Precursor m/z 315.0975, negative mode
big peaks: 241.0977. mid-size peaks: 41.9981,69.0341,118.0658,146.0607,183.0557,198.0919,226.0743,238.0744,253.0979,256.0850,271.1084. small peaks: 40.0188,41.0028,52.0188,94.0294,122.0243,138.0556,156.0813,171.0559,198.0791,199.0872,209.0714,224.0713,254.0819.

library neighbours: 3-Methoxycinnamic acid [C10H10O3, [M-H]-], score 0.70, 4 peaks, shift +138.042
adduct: [M-H]-
formula: C16H16N2O5
fragments: 271.1084 C15H15N2O3-; 253.0979 C15H13N2O2-; 241.0977 C14H13N2O2-; 238.0744 C14H10N2O2-; 226.0743 C13H10N2O2-; 183.0557 C11H7N2O-; 118.0658 C8H8N-; 41.9981 CNO-
smiles: CC(NC(=O)c1noc2c1COCC2)(C(=O)O)c1ccccc1
instrument: Orbitrap ID-X
collision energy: stepped or merged NCE 15/20/60
